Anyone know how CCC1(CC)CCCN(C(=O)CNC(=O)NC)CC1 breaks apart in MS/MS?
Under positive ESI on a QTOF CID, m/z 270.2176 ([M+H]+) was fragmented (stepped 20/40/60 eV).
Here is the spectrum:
213.198 | 100 / 156.176 | 44 / 239.176 | 42 / 101.036 | 4 / 154.160 | 2
